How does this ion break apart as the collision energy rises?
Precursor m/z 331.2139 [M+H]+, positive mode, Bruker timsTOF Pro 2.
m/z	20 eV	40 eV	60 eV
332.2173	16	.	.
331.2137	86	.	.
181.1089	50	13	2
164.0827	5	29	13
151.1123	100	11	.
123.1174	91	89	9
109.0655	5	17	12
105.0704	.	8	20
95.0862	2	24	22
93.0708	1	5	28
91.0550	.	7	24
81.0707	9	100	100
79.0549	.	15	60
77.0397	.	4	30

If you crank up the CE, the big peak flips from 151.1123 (C10H15O+) to 81.0707 (C6H9+).
Question: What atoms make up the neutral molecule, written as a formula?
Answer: C18H26N4O2
Question: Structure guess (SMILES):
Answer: CC(C)=CC1C(C(=O)NC2CCN(c3ncc[nH]c3=O)C2)C1(C)C
